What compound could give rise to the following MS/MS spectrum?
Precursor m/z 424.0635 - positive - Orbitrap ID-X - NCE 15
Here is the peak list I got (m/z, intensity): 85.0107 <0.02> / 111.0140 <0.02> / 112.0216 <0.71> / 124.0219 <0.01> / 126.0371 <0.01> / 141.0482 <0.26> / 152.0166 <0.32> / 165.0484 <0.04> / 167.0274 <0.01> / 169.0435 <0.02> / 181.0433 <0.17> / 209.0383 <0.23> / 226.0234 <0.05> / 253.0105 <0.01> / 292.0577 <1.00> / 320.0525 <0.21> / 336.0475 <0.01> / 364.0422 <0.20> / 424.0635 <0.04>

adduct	[M+H]+
formula	C17H17N3O6S2
smiles	CC(=O)OCC1=C(C(=O)O)N2C(=O)C(NC(=O)CSc3ccncc3)C2SC1
name	cephapirin
